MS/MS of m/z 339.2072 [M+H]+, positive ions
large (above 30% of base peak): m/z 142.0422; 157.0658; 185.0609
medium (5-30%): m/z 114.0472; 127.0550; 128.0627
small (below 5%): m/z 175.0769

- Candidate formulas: C14H26N8S (-0.6 ppm), C21H26N2O2 (+1.5 ppm), C18H27FN2O3 (-1.9 ppm), C14H23FN8O (+6.0 ppm), C18H27F5 (-10.0 ppm); 31 CHNOPSFCl formulas within 10 ppm
- Empirical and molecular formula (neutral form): C21H26N2O2
- Which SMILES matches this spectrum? COc1ccc2cc(C(=O)N3CCCC(C4CCNC4)C3)ccc2c1
- MS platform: Bruker timsTOF Pro 2
- Collision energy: 60 eV
- CCS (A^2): 187.5
